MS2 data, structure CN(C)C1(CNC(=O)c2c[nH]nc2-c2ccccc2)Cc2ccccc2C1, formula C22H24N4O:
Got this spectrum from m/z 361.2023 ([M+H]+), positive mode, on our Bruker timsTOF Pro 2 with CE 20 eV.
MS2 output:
+++ (>30%) | 129.070,171.056,316.145,361.203
++ (5-30%) | 200.082
CCS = 188.5
